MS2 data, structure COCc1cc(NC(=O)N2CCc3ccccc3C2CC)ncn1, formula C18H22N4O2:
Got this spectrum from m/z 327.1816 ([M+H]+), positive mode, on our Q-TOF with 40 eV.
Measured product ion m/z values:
  (188.1076, 56)
  (166.0618, 74)
  (145.1018, 100)
  (143.0860, 15)
  (140.0825, 46)
  (117.0701, 57)
  (107.0242, 23)
  (91.0543, 15)
